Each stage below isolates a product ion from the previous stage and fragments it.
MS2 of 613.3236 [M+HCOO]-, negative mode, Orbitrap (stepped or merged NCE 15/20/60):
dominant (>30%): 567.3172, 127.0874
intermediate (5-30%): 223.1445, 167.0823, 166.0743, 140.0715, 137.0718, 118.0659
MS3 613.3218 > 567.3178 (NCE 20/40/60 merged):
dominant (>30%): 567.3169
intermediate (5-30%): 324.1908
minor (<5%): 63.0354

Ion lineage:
C32H45N4O8- -(CH2O2)-> C31H43N4O6-
Chemical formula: C31H44N4O6. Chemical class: Organic acids and derivatives > Carboxylic acids and derivatives > Amino acids, peptides, and analogues. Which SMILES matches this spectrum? CC(C)CC1NC(=O)C(Cc2ccccc2)NC(=O)C(CCCCCC(=O)C2CO2)NC(=O)C2CCCCN2C1=O.
